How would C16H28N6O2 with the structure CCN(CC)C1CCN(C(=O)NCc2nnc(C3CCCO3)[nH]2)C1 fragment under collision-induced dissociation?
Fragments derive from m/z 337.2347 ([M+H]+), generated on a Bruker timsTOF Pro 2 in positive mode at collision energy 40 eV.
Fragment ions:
strong (>30%): 115.124 [C6H15N2+] 141.103 [C7H13N2O+] 143.155 [C8H19N2+] 169.135 [C9H17N2O+] 195.089 [C8H11N4O2+]
medium (5-30%): 74.097 [C4H12N+] 86.097 [C5H12N+] 98.097 [C6H12N+] 114.128 [C7H16N+] 126.128 [C8H16N+] 134.072 [C7H8N3+] 152.083 [C7H10N3O+]
CCS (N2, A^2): 181.2
